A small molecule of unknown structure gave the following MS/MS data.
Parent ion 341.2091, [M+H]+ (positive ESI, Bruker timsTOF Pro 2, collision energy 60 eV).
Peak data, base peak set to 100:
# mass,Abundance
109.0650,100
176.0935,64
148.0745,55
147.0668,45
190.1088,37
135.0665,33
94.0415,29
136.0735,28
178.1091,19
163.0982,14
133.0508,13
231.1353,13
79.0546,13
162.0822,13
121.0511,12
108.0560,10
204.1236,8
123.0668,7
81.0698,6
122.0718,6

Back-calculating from [M+H]+, 341.2091 - 1.0073 yields a neutral mass of 340.2018 Da.
Mass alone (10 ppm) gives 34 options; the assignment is C18H24N6O, error +2.0 ppm, RDBE 10.
Taking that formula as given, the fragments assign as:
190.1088 C9H12N5+, loss of C9H13NO
178.1091 C8H12N5+, loss of C10H13NO
176.0935 C8H10N5+, loss of C10H15NO
148.0745 C9H10NO+, loss of C9H15N5
147.0668 C7H7N4+, loss of C11H18N2O
135.0665 C6H7N4+, loss of C12H18N2O
109.0650 C7H9O+, loss of C11H16N6
Each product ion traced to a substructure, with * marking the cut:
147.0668 *c1nc(C)nc2c1cnn2C
109.0650 *Cc1ccc(CC)o1
Final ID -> c1(CN2CCN(c3nc(C)nc4c3cnn4C)CC2)ccc(CC)o1 | C18H24N6O
